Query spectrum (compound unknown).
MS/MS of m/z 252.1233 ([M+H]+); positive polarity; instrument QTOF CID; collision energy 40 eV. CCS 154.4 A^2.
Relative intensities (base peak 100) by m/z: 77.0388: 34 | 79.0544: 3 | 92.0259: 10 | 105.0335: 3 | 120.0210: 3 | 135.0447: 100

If [M+H]+ is correct, the neutral compound is 252.1233 - 1.0073 = 251.1160 Da.
Considering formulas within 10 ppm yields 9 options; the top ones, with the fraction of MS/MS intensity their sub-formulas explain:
C13H17NO4 +1.1 ppm, 100%
C14H13N5 -4.3 ppm, 33%
C7H18N5O3P +5.2 ppm, 76%
C11H14FN5O -8.8 ppm, 100%
Coverage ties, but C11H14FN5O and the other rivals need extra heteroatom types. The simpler C13H17NO4 is right (+1.1 ppm; RDBE 6).
Fragment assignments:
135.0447 C8H7O2+, loss of C5H11NO2; methylenedioxybenzyl or methoxybenzoyl
105.0335 C7H5O+, loss of C6H13NO3; benzoyl
92.0259 C6H4O+, loss of C7H14NO3
79.0544 C6H7+, loss of C7H11NO4
77.0388 C6H5+, loss of C7H13NO4; phenyl
Fragment-to-structure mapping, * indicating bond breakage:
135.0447 *C(=O)c1ccccc1OC
105.0335 *c1ccccc1OC
92.0259 *Oc1ccccc1*
79.0544 *c1ccccc1*
Conclusion: 2-[(2-methoxyphenyl)formamido]-3-methylbutanoic acid, C13H17NO4, COc1ccccc1C(=O)NC(C(=O)O)C(C)C.
